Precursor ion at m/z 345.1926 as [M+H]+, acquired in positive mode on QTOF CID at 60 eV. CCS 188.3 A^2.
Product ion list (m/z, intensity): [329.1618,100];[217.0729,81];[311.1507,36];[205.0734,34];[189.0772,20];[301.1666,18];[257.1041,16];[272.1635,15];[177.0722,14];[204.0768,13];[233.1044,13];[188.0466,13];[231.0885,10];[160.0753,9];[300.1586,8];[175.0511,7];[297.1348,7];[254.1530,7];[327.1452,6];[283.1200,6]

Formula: C18H24N4O3
Groups: alcohol, methoxy, aniline nitrogen, benzene ring, pyrrolidine, pyrimidine
Smiles: c1c(OC)c(OC)cc2nc(N3CC4CCCC4(CO)C3)nc(N)c12
